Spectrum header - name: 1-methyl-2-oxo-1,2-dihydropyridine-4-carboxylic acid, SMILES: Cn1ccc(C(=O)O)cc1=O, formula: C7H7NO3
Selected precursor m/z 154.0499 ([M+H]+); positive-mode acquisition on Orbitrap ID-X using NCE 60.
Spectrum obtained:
"42.0337","0.72"
"66.0336","0.49" "C4H4N+"
"67.0414","1.00" "C4H5N+"
"78.0336","0.54" "C5H4N+"
"80.0492","0.47" "C5H6N+"
"96.0442","0.85" "C5H6NO+"
"108.0443","0.45" "C6H6NO+"
"110.0599","0.62" "C6H8NO+"
